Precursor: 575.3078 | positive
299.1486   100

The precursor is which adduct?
[2M+Na]+
What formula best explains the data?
C14H20N4O2
Formula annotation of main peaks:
299.1486 C14H20N4NaO2+
Instrument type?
Bruker timsTOF Pro 2
Energy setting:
40 eV
Collision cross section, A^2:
234.7
